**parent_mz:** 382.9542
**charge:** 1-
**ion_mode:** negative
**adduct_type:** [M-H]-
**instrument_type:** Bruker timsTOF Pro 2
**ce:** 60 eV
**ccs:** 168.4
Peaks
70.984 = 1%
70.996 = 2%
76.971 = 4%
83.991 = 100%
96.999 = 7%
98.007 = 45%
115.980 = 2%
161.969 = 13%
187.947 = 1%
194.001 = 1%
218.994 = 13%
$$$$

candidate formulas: C12H8ClF3N2O3S2 (-0.6 ppm), C11H7ClF2N2O7S (-4.1 ppm), C11H13Cl2F3O3S2 (-5.3 ppm), C13H6F5O4PS (-7.8 ppm); 164 CHNOPSFCl formulas within 10 ppm
formula: C12H8ClF3N2O3S2
fragments: 161.969 C4H4NO2S2-; 83.991 C3H2NS-; 76.971 CHO2S-
smiles: c1(Cl)cccc(C(F)(F)F)c1NC(=O)CS(=O)(=O)c1nccs1
name: N-[2-chloro-6-(trifluoromethyl)phenyl]-2-(1,3-thiazole-2-sulfonyl)acetamide
